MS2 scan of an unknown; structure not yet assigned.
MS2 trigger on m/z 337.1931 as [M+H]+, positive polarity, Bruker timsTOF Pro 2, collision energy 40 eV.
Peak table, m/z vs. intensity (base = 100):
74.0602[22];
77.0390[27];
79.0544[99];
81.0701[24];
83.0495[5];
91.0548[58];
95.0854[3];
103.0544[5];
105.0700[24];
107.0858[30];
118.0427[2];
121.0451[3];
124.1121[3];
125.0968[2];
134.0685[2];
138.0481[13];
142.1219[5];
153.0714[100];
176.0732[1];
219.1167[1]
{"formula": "C18H25FN2O3", "smiles": "N(C(=O)NC(C)c1ccc(F)c(OC)c1)C1CCOC(C2CC2)C1"}
